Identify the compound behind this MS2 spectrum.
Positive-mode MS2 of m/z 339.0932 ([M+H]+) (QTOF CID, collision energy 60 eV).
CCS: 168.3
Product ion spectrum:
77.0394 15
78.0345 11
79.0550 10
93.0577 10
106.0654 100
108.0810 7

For [M+H]+ the neutral molecule weighs 339.0932 - 1.0073 = 338.0859.
Elemental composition C16H19ClN2O2S (+1.0 ppm, RDBE 8), picked from 101 formulas within 10 ppm.
The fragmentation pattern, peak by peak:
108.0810 C7H10N+, loss of C9H10ClNO2S
106.0654 C7H8N+, loss of C9H12ClNO2S
93.0577 C6H7N+, loss of C10H13ClNO2S
78.0345 C5H4N+, loss of C11H16ClNO2S
77.0394 C6H5+, loss of C10H15ClN2O2S; phenyl
Observed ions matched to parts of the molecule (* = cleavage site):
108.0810 *Cc1cccnc1C
106.0654 *Cc1cccnc1C
93.0577 *c1cccnc1C
78.0345 *c1cccnc1*
Matched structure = {[3-chloro-5-(ethanesulfonyl)phenyl]methyl}[(2-methylpyridin-3-yl)methyl]amine, C16H19ClN2O2S, CCS(=O)(=O)c1cc(Cl)cc(CNCc2cccnc2C)c1
